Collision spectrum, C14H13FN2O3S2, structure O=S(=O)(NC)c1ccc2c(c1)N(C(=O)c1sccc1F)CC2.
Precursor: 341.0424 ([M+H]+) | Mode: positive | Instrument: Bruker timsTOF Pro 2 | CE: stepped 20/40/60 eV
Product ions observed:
big peaks [above 30% of base peak] | 128.9809 / 246.0390
mid-size peaks [5-30%] | 130.9764 / 154.0656 / 184.0561 / 185.0635 / 198.0377 / 213.0588 / 226.0325 / 227.0372 / 228.0298 / 248.0375 / 310.0004 / 341.0430
small peaks [below 5%] | 100.9857 / 199.0218
CCS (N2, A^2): 175.4
